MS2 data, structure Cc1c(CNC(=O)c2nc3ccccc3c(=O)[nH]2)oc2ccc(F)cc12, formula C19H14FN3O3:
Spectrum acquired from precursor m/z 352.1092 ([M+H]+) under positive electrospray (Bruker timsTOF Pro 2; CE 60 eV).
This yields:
163.0563 100
115.0551 60
109.0460 27
133.0458 27
145.0432 25
135.0614 15
162.0480 5
125.0392 3
91.0554 2
